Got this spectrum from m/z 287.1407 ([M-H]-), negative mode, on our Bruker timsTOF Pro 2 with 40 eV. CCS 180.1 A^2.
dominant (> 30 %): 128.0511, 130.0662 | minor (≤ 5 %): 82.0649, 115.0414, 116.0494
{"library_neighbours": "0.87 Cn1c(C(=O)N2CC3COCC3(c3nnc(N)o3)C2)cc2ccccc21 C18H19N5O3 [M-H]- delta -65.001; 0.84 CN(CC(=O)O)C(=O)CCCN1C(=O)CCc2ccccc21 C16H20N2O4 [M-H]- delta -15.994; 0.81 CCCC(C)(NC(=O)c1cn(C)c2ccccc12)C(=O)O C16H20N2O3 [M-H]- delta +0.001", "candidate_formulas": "C8H22ClFN6O2 (+1.0 ppm), C11H23F3N2OS (-1.2 ppm), C16H20N2O3 (+2.0 ppm), C12H24F3O2P (+4.8 ppm), C16H20F4 (-7.4 ppm); 20 CHNOPSFCl formulas within 10 ppm", "formula": "C16H20N2O3", "precursor_ion": "C16H19N2O3-", "smiles": "CCCCC(NC(=O)c1cn(C)c2ccccc12)C(=O)O", "name": "2-[(1-methyl-1H-indol-3-yl)formamido]hexanoic acid"}
